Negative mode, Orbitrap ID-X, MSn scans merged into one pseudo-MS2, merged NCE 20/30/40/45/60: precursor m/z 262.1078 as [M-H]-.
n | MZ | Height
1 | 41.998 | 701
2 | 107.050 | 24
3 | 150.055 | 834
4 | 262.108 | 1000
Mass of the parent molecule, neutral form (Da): 263.1158
Possible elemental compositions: C9H18ClN5O2 (+0.7 ppm), C15H18FNS (+2.6 ppm), C14H17NO4 (-2.6 ppm); 8 CHNOPSFCl formulas within 5 ppm
Based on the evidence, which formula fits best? C14H17NO4
Annotate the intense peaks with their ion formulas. 150.055 C8H8NO2-; 41.998 CNO-
The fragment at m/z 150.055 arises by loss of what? C6H8O2
Structure, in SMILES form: O=C(NCC1(C(=O)O)CCC1)c1ccc(CO)cc1
